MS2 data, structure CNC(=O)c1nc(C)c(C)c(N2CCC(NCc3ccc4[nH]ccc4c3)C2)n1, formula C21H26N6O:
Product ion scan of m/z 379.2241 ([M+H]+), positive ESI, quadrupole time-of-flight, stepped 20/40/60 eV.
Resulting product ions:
strong (>30%): 250.1676 [C12H20N5O+] 130.0663 [C9H8N+]
medium (5-30%): 163.0989 [C8H11N4+] 379.2259 [C21H27N6O+]
weak (<5%): 233.1422 [C12H17N4O+] 191.1304 [C10H15N4+] 205.1093 [C10H13N4O+] 232.1571 [C12H18N5+] 103.0553 174.1039 [C10H12N3+]
